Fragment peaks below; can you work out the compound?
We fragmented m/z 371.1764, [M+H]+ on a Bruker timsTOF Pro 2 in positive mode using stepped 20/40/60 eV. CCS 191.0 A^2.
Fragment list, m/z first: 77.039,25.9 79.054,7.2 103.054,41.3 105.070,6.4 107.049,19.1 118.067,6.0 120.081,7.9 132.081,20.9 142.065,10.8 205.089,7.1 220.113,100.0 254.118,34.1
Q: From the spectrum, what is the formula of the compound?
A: C24H22N2O2
Q: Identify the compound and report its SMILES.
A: O=C(COc1ccccc1)NCC(c1ccccc1)c1c[nH]c2ccccc12
